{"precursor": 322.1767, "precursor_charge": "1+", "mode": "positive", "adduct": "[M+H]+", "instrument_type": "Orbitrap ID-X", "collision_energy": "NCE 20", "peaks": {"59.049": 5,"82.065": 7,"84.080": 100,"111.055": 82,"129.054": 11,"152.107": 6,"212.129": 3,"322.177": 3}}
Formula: C16H23N3O4
Smiles: CC(=O)OC(C)(C)C(=O)N1CCC(Oc2ccnc(C)n2)CC1
